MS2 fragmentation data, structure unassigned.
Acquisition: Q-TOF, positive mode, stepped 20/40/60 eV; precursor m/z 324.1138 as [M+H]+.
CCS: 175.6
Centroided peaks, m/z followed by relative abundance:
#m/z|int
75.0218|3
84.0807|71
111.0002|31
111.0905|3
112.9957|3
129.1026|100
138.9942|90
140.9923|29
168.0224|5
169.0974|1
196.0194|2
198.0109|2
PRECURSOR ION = C15H19ClN3O3+
FRAGMENTS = 168.0224 C8H7ClNO+; 138.9942 C7H4ClO+; 129.1026 C6H13N2O+; 111.0002 C6H4Cl+; 84.0807 C5H10N+
FORMULA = C15H18ClN3O3
GROUPS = amide, lactam, benzene ring, aryl chloride
SMILES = O=C(CNC(=O)c1ccccc1Cl)NC1CCCCNC1=O
NAME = 2-[(2-chlorophenyl)formamido]-N-(2-oxoazepan-3-yl)acetamide
